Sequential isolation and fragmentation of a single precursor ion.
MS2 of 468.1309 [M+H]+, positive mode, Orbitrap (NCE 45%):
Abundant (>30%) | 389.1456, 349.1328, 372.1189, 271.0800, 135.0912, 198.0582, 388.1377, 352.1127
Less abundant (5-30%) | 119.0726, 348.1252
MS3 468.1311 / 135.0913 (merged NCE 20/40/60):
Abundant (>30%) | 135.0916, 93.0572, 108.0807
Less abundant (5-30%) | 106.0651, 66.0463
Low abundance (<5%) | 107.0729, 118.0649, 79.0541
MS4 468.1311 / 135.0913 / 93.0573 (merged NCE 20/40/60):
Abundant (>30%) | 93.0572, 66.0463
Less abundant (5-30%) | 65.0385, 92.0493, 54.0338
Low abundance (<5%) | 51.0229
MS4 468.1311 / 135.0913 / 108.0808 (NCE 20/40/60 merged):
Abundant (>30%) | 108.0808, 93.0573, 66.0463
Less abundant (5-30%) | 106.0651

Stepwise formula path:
C20H21F3N5O3S+, minus C12H10F3N3O3S gives C8H11N2+, minus C2H4N gives C6H7N+
C20H21F3N5O3S+, minus C12H10F3N3O3S gives C8H11N2+, minus CHN gives C7H10N+
FORMULA: C20H20F3N5O3S
SMILES: CN(c1cccc(CNc2nc(Nc3ccc(O)cc3)ncc2C(F)(F)F)c1)S(C)(=O)=O
